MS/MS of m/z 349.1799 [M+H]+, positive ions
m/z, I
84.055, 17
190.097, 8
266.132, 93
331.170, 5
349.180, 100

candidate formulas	C21H26F2S (+0.8 ppm), C16H24N6OS (-1.7 ppm), C18H27F3OS (-2.4 ppm), C18H25ClN4O (+2.7 ppm), C16H21FN6O2 (+4.7 ppm); 24 CHNOPSFCl formulas within 5 ppm
formula	C16H24N6OS
smiles	n1(C)ncnc1C1(O)CCN(c2nc(C3CCCCC3)ns2)CC1
instrument	Orbitrap ID-X
collision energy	NCE 20
